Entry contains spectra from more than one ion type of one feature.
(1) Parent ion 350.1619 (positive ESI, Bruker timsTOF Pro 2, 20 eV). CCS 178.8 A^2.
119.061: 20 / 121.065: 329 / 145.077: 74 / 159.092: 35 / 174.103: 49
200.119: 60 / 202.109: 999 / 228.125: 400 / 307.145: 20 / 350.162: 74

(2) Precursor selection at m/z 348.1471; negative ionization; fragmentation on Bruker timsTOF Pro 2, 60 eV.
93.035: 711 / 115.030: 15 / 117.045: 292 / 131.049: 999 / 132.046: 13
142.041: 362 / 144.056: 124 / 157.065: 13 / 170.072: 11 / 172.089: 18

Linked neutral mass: 349.1546 from 350.1619 as [M+H]+; 349.1544 from 348.1471 as [M-H]-
FORMULA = C19H19N5O2
FRAGMENTS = from the [M+H]+ precursor, 228.125 C12H14N5+, 202.109 C10H12N5+, 121.065 C8H9O+
SMILES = CC(Oc1ccccc1)C(=O)Nc1ccccc1-c1nnnn1C1CC1
